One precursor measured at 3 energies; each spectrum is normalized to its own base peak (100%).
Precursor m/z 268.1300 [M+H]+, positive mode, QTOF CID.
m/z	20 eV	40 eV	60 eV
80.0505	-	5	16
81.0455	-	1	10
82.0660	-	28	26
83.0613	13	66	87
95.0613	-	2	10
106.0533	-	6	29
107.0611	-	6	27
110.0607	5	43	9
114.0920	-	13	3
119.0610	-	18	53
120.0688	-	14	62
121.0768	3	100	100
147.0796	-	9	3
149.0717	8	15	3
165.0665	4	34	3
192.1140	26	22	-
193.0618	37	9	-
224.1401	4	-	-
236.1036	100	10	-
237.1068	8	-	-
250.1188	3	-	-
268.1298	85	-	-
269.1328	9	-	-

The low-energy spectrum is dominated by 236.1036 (C11H14N3O3+), the high-energy spectrum by 121.0768 (C7H9N2+).
- Which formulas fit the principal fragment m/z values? 236.1036 C11H14N3O3+, 193.0618 C9H9N2O3+, 192.1140 C10H14N3O+, 165.0665 C8H9N2O2+, 149.0717 C8H9N2O+, 121.0768 C7H9N2+, 120.0688 C7H8N2+, 119.0610 C7H7N2+
- Formula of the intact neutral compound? C12H17N3O4
- Deduced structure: COCCN1C(=O)CC(C(=O)O)C1c1nccn1C
- What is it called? rac-(2R,3R)-1-(2-methoxyethyl)-2-(1-methyl-1H-imidazol-2-yl)-5-oxopyrrolidine-3-carboxylic acid
